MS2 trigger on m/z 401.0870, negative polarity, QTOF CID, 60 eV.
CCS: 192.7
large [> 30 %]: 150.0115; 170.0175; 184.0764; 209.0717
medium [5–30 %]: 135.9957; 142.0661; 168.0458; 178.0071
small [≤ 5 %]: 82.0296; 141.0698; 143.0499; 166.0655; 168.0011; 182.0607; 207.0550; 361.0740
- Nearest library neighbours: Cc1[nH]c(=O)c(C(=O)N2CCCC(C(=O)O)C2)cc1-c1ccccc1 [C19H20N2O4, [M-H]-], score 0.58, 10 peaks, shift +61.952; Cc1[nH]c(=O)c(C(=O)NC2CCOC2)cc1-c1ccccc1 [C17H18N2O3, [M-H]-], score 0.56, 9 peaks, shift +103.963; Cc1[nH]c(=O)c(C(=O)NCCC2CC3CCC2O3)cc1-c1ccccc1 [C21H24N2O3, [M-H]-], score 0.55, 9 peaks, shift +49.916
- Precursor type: [M-H]-
- Mass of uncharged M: 402.0947
- Formula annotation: C21H17ClF2N2O2
- Peak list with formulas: 361.0740 C21H14ClN2O2-, 209.0717 C13H9N2O-, 184.0764 C12H10NO-, 170.0175 C8H6ClFN-, 168.0458 C11H6NO-, 168.0011 C8H4ClFN-, 150.0115 C8H5ClN-, 142.0661 C10H8N-
- SMILES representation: Cc1[nH]c(=O)c(C(=O)NCC(F)(F)c2ccc(Cl)cc2)cc1-c1ccccc1
